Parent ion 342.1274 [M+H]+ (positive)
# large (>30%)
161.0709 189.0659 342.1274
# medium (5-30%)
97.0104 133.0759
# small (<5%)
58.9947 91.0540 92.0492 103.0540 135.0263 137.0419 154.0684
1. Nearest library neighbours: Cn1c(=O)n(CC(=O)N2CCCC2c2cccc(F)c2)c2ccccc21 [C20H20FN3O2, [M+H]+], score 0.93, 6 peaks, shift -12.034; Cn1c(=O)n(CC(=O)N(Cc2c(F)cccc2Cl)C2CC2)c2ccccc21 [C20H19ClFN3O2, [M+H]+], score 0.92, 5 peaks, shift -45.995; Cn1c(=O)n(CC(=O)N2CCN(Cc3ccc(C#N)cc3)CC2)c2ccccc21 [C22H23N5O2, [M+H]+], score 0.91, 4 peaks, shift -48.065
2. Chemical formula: C18H19N3O2S
3. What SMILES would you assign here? Cn1c(=O)n(CC(=O)N2CCCC2c2ccsc2)c2ccccc21
4. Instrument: Orbitrap ID-X
5. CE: merged NCE 15/20/60
